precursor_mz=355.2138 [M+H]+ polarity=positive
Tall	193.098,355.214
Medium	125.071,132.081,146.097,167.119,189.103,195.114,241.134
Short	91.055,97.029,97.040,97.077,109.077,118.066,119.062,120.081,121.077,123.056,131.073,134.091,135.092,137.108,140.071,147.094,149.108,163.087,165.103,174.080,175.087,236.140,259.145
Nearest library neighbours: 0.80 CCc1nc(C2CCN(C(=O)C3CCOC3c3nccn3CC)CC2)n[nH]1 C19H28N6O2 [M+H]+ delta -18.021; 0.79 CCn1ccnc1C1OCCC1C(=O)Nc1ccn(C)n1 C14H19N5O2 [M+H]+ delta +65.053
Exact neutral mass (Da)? 354.2056
What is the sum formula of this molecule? C20H26N4O2
Structure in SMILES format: CCn1ccnc1C1OCCC1C(=O)N1CCN(C)c2ccccc2C1
MS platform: Bruker timsTOF Pro 2
Collision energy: 20/40/60 eV combined
CCS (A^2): 179.7
